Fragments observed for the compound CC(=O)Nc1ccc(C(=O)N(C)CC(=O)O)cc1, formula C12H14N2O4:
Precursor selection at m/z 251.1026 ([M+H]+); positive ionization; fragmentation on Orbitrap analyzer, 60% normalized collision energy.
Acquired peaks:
	m/z=65.0383; ab=9
	m/z=92.0491; ab=30; annotation=C6H6N+
	m/z=110.0596; ab=10
	m/z=120.0439; ab=100; annotation=C7H6NO+
	m/z=121.0280; ab=6
